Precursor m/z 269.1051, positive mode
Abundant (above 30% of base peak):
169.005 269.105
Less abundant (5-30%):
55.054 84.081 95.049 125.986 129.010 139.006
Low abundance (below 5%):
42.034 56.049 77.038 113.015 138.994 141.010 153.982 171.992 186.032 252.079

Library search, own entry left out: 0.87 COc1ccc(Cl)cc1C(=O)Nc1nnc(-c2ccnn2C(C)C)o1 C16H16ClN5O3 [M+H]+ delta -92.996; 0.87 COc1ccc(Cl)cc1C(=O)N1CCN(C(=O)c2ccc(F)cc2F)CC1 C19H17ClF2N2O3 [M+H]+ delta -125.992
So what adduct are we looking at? [M+H]+
Computed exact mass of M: 268.0979
Formulas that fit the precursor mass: C13H17ClN2O2 (-0.1 ppm), C10H20O6S (-0.9 ppm), C9H18FN2O4P (-3.7 ppm), C11H21FO2S2 (+4.2 ppm); 11 CHNOPSFCl formulas within 5 ppm
Best-fit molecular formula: C13H17ClN2O2
Which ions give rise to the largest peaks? 169.005 C8H6ClO2+; 129.010 C6H6ClO+; 125.986 C6H3ClO+; 113.015 C6H6Cl+; 95.049 C6H7O+; 84.081 C5H10N+; 56.049 C3H6N+; 55.054 C4H7+
Which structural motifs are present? amide; methoxy; secondary amine; benzene ring; piperidine; aryl chloride
Inferred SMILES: c1(Cl)ccc(C(=O)NC2CCNCC2)c(OC)c1
Which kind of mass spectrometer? Orbitrap ID-X
Which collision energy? NCE 20/30/60 merged
